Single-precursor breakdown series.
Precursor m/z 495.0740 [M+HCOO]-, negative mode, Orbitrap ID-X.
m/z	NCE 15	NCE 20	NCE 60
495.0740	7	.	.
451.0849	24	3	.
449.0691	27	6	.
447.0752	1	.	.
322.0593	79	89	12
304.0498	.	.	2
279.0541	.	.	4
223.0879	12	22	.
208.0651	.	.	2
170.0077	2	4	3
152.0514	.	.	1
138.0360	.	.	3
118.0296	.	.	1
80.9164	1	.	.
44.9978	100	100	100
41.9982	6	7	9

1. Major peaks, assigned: 451.0849 C20H15F4N4O2S-, 449.0691 C20H13F4N4O2S-
2. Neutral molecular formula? C20H14F4N4O2S
3. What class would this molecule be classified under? Organoheterocyclic compounds > Azolidines > Imidazolidines
4. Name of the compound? N-desmethyl enzalutamide
5. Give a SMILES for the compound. c1cc(N2C(=S)N(c3ccc(C#N)c(C(F)(F)F)c3)C(=O)C2(C)C)cc(F)c1C(N)=O
